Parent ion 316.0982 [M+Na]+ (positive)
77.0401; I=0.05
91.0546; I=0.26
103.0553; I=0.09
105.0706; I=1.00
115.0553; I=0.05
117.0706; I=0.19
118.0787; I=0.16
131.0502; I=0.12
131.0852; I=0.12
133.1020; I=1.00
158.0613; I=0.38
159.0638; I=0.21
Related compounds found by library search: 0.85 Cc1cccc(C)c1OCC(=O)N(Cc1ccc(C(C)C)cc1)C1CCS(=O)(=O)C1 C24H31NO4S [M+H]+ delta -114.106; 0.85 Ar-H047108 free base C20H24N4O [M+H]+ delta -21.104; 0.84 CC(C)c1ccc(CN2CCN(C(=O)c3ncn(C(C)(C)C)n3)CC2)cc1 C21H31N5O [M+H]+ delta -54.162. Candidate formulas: C13H13F2N5O (+0.6 ppm), C15H19NO3S (+1.4 ppm), C16H12FN5 (+4.5 ppm); 26 CHNOPSFCl formulas within 10 ppm. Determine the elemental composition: C15H19NO3S. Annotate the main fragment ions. 133.1020 C10H13+, 118.0787 C9H10+, 117.0706 C9H9+, 105.0706 C8H9+, 91.0546 C7H7+. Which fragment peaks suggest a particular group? 91.0546 = benzyl/tropylium, 77.0401 = phenyl. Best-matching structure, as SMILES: O=S(=O)(Cc1ccc(C(C)C)cc1)Cc1cc(C)on1. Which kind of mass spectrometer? Bruker timsTOF Pro 2. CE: 40 eV. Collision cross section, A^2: 252.3.
